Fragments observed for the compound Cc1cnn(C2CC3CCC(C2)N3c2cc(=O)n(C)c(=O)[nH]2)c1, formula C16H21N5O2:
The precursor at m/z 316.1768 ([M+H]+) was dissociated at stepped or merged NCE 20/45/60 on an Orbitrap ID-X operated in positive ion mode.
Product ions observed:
67.0541 26
83.0603 2
91.0541 11
93.0698 22
95.0490 4
109.0395 3
110.0963 8
142.0611 10
154.0610 5
177.1023 7
192.0768 3
202.1088 6
234.1238 36
274.1301 4
285.1349 18
316.1766 100
